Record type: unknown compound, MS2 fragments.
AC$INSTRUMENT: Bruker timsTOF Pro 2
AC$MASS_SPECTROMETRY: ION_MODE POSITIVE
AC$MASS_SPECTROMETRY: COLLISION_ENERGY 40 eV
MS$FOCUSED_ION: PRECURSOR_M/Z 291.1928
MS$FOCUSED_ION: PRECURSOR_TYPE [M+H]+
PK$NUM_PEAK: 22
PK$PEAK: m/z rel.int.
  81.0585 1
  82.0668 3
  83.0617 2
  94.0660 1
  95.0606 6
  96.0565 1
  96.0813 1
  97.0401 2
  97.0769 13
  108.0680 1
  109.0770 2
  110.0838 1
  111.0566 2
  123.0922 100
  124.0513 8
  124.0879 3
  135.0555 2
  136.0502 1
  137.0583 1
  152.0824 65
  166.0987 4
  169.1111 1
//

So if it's [M+H]+, the molecule itself is 291.1928 - 1.0073 = 290.1855 Da.
10 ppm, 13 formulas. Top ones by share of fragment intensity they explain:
C14H22N6O 0.0 ppm, 100%
C11H23FN6O2 -3.9 ppm, 99%
C12H27N4O2P -5.6 ppm, 66%
C18H26O3 -9.2 ppm, 38%
C14H27FN2OS +9.3 ppm, 63%
Formula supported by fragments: C14H22N6O, 0.0 ppm, RDBE 7.
Which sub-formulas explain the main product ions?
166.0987 C8H12N3O+, loss of C6H11N3
152.0824 C7H10N3O+, loss of C7H13N3
124.0513 C5H6N3O+, loss of C9H17N3
123.0922 C7H11N2+, loss of C7H12N4O
97.0769 C5H9N2+, loss of C9H14N4O
95.0606 C5H7N2+, loss of C9H16N4O
Interpreted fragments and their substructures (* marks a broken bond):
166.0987 *C(=O)NC(C)c1cnn(C)c1C
152.0824 *C(=O)Nc1cn(C)nc1CC
124.0513 *C(=O)Nc1cn(C)nc1*
123.0922 *C(C)c1cnn(C)c1C
Confirmed: CCc1nn(C)cc1NC(=O)NC(C)c1cnn(C)c1C (C14H22N6O).
Alternative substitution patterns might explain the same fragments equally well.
